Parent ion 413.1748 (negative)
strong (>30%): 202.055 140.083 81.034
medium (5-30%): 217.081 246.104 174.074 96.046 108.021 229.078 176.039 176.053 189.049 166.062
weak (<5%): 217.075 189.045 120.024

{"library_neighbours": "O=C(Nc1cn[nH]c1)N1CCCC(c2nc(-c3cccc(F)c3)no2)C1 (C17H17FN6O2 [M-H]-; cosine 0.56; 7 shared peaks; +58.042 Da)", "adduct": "[M-H]-", "neutral_mass": "414.1816", "candidate_formulas": "C20H23FN6O3 (+1.2 ppm), C15H23F5N6O2 (+4.4 ppm), C21H21F3N6 (+9.9 ppm); 125 CHNOPSFCl formulas within 10 ppm", "formula": "C20H23FN6O3", "fragments": "246.104 C13H13FN3O-; 140.083 C6H10N3O-; 81.034 C5H5O-", "smiles": "COCCn1cc(NC(=O)N2CCCC(c3nc(-c4cccc(F)c4)no3)C2)cn1", "instrument": "Bruker timsTOF Pro 2", "collision_energy": "40 eV", "ccs": "212.3"}
